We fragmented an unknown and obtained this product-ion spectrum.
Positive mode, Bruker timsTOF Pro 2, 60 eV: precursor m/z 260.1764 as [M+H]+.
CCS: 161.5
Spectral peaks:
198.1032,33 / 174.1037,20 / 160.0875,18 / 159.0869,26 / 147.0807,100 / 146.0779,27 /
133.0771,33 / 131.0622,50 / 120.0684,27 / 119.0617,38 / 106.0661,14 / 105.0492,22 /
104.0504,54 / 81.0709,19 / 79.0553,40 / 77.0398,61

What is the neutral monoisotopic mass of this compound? 259.1685
Q: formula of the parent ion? C15H22N3O+
Suggest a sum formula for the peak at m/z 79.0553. C6H7+
Give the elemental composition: C15H21N3O
Structure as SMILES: Cc1cc(C)c(C#N)c(N(C)CC2(O)CCCC2)n1
